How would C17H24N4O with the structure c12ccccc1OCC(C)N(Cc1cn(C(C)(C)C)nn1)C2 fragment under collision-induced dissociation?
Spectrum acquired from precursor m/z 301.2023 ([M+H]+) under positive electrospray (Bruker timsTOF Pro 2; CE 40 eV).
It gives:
176.108; 100
94.066; 45
91.055; 29
139.099; 18
147.081; 17
107.050; 15
95.073; 11
121.066; 10
82.041; 9
105.070; 8
111.093; 8
119.086; 7
